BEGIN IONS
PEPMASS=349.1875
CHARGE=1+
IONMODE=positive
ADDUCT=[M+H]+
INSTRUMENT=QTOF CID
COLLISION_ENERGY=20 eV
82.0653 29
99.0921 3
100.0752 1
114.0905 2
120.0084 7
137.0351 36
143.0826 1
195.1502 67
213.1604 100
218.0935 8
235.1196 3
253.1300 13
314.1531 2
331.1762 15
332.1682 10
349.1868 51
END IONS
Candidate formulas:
C12H27F3N4O2S (-1.3 ppm), C17H24N4O4 (+1.3 ppm), C17H27ClF2N2O (+6.4 ppm), C17H24F4N2O (-6.5 ppm); 38 CHNOPSFCl formulas within 10 ppm
What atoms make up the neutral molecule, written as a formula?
C17H24N4O4
Main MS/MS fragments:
213.1604 C11H21N2O2+; 195.1502 C11H19N2O+; 137.0351 C6H5N2O2+
Annotation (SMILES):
NC(=O)c1cc(C(=O)N2CCC(NC(=O)C3CCCC3)C(O)C2)c[nH]1
